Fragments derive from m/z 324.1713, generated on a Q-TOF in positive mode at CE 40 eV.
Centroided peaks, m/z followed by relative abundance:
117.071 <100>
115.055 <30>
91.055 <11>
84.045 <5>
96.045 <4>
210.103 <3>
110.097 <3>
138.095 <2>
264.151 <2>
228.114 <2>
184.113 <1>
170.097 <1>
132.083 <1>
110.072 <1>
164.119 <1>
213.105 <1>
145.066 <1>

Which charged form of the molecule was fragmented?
[M+H]+
Which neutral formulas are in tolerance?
C19H21N3O2 (+2.0 ppm), C13H23F2N3O4 (-5.1 ppm), C13H26ClN3O4 (+8.8 ppm); 28 CHNOPSFCl formulas within 10 ppm
State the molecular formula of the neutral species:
C19H21N3O2
Give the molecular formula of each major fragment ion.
210.103 C13H12N3+, 117.071 C9H9+, 115.055 C9H7+, 96.045 C5H6NO+, 91.055 C7H7+, 84.045 C4H6NO+
Groups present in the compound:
lactam, benzene ring
Structure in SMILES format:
O=C1CC(c2noc(C3(c4ccccc4)CC3)n2)CN1CC1CC1
So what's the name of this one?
1-(cyclopropylmethyl)-4-[5-(1-phenylcyclopropyl)-1,2,4-oxadiazol-3-yl]pyrrolidin-2-one
